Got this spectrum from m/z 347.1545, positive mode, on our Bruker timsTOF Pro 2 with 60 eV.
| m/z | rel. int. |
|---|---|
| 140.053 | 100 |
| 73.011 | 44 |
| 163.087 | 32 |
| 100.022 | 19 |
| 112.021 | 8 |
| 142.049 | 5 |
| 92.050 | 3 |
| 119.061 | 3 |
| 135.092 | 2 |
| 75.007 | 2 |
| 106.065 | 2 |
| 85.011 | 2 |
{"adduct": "[M+H]+", "precursor_ion": "C17H23N4O2S+", "fragments": "163.087 C9H11N2O+, 140.053 C7H10NS+, 119.061 C7H7N2+, 100.022 C4H6NS+", "formula": "C17H22N4O2S", "smiles": "Cc1cnc(C(C)(C)NC(=O)c2cc(N3CCOCC3)ccn2)s1"}
